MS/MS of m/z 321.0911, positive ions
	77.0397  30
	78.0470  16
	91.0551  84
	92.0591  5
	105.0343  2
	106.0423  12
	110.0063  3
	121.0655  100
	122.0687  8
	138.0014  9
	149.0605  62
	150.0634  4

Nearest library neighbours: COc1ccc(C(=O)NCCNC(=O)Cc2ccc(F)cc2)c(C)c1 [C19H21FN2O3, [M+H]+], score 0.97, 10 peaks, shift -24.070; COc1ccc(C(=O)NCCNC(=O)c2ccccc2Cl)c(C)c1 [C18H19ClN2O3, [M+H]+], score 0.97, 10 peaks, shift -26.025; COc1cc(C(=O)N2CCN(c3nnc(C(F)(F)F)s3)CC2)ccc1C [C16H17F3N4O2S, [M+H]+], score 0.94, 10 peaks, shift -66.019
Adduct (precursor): [M+H]+
What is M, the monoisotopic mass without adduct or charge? 320.0831
Suggest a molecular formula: C15H16N2O4S
Major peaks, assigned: 149.0605 C9H9O2+, 121.0655 C8H9O+, 91.0551 C7H7+, 78.0470 C6H6+, 77.0397 C6H5+
Annotation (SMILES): COc1ccc(C(=O)NCCc2nc(C(=O)O)cs2)c(C)c1
Name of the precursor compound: 2-{2-[(4-methoxy-2-methylphenyl)formamido]ethyl}-1,3-thiazole-4-carboxylic acid
Instrument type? Bruker timsTOF Pro 2
Which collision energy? 60 eV
CCS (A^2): 172.8
